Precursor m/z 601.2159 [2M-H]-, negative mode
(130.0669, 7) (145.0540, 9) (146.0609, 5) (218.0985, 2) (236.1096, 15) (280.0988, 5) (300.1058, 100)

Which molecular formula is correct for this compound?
C17H16FNO3
Assign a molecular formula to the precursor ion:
C34H31F2N2O6-
Structure, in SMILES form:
CC(C(=O)NCc1cccc(C(=O)O)c1)c1ccccc1F
Identify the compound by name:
3-{[2-(2-fluorophenyl)propanamido]methyl}benzoic acid
MS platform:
Bruker timsTOF Pro 2
Collision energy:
20/40/60 eV combined
Collision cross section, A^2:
235.3
